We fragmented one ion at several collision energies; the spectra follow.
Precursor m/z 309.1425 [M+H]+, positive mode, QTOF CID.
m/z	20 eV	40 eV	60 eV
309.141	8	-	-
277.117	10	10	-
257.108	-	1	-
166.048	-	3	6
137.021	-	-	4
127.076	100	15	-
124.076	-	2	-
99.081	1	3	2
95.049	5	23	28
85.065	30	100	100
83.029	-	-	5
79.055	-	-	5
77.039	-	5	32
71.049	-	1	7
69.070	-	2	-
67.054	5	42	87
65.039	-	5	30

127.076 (C7H11O2+) is most intense at low collision energy but is overtaken by 85.065 (C5H9O+) at high collision energy.
{"fragments": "127.076 C7H11O2+; 95.049 C6H7O+; 85.065 C5H9O+; 77.039 C6H5+; 67.054 C5H7+; 65.039 C5H5+", "formula": "C13H19F3N2O3", "name": "(3S,4S)-1-[1-(2-methoxyethyl)cyclopropanecarbonyl]-4-(trifluoromethyl)pyrrolidine-3-carboxamide", "smiles": "COCCC1(C(=O)N2CC(C(N)=O)C(C(F)(F)F)C2)CC1"}
